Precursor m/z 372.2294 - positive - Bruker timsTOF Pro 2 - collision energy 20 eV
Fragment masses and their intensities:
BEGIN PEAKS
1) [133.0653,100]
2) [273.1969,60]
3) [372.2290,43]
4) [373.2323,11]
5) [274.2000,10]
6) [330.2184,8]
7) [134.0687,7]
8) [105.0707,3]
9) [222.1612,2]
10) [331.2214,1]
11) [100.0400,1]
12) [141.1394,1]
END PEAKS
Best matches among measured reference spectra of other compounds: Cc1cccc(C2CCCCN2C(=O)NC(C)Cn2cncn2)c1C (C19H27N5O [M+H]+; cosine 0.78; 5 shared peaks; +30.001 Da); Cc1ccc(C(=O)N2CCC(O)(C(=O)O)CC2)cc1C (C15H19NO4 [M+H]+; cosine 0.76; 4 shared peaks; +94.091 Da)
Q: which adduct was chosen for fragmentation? [M+H]+
Monoisotopic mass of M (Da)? 371.2209
What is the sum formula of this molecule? C21H29N3O3
Major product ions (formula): 330.2184 C19H28N3O2+; 273.1969 C17H25N2O+; 133.0653 C9H9O+
What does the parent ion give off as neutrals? C2H2O (ketene) to 330.2184
Enter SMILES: CC(=O)NCC(=O)N1CCCC2CN(C(=O)c3cccc(C)c3C)CCC21
Which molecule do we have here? N-{2-[6-(2,3-dimethylbenzoyl)-decahydro-1,6-naphthyridin-1-yl]-2-oxoethyl}acetamide
